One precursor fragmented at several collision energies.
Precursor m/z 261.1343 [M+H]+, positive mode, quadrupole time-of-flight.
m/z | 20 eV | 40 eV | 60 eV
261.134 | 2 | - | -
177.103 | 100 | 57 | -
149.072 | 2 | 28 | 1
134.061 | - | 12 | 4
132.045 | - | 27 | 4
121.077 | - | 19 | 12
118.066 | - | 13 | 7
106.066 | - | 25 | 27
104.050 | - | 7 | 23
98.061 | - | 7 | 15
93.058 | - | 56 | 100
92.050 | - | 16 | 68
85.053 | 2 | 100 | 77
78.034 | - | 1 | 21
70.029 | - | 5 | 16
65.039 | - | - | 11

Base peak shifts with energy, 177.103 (C10H13N2O+) first, then 93.058 (C6H7N+) at the top of the ramp.
1. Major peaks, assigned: 177.103 C10H13N2O+, 149.072 C8H9N2O+, 134.061 C8H8NO+, 132.045 C8H6NO+, 121.077 C7H9N2+, 118.066 C8H8N+, 106.066 C7H8N+, 104.050 C7H6N+
2. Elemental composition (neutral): C13H16N4O2
3. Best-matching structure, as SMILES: Cc1noc(C2COCCN2Cc2ccccn2)n1
